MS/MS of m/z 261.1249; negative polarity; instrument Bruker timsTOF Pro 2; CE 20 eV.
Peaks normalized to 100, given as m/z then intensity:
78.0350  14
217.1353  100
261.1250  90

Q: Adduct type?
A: [M-H]-
Q: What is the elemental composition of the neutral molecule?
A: C14H18N2O3
Q: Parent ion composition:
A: C14H17N2O3-
Q: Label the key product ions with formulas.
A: 217.1353 C13H17N2O-; 78.0350 C5H4N-
Q: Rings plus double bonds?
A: 7
Q: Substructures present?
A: carboxylic acid, amide, pyridine, piperidine
Q: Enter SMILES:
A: C1(CCC(=O)O)CCCCN1C(=O)c1ccncc1
Q: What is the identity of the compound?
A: 3-[1-(pyridine-4-carbonyl)piperidin-2-yl]propanoic acid
